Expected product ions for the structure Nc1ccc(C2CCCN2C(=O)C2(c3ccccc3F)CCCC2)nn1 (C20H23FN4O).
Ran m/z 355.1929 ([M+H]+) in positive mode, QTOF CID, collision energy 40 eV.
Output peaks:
mz | abundance | Annotation
----- | ----- | -----
96.0562 | 0.07 | C4H6N3+
109.0455 | 1.00 | C7H6F+
131.0608 | 0.03 | C8H7N2+
133.0642 | 0.08 | C9H9O+
136.0883 | 0.06 | 
146.0723 | 0.04 | 
148.0880 | 0.67 | 
163.0929 | 0.92 | C11H12F+
165.1145 | 0.13 | 
CCS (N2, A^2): 181.4
